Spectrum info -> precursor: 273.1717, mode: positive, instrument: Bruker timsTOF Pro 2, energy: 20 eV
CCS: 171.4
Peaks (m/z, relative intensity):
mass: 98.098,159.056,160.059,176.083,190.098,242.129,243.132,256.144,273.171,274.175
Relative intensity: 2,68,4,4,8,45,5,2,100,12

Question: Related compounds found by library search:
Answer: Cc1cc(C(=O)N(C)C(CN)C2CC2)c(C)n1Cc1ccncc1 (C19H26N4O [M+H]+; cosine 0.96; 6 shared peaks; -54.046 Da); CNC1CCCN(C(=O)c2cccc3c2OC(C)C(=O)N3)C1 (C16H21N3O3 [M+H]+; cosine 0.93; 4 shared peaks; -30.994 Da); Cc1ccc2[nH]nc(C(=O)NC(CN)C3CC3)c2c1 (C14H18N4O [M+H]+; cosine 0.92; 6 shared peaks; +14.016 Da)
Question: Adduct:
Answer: [M+H]+
Question: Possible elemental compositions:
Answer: C15H20N4O (+2.6 ppm), C14H25ClN2O (-4.1 ppm), C9H22F2N4O3 (-5.8 ppm), C10H20F4N4 (+7.4 ppm), C12H24N4OS (-9.8 ppm); 11 CHNOPSFCl formulas within 10 ppm
Question: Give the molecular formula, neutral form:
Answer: C15H20N4O
Question: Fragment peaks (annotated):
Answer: 242.129 C14H16N3O+, 190.098 C10H12N3O+, 176.083 C9H10N3O+, 159.056 C9H7N2O+
Question: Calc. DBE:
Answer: 8
Question: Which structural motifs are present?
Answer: amide, primary amine, pyridine, imidazole
Question: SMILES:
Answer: O=C(c1ccn2cc(C)nc2c1)N(C)C1(CN)CCC1
